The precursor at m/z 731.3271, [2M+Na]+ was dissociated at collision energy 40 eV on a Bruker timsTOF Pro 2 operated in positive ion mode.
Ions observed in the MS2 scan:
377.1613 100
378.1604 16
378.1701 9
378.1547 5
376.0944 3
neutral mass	354.1692
formula	C19H22N4O3
precursor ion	C38H44N8NaO6+
